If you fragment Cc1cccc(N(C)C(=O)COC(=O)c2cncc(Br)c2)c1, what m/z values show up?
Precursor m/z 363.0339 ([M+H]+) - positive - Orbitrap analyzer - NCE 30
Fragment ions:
Tall [over 30%] at m/z 183.939 [C6H3BrNO+], 201.950 [C6H5BrNO2+].
Medium [5 to 30%] at m/z 122.096 [C8H12N+], 134.096 [C9H12N+], 162.092 [C10H12NO+], 241.945 [C8H5BrNO3+], 363.034 [C16H16BrN2O3+].
Short [up to 5%] at m/z 147.068 [C9H9NO+].
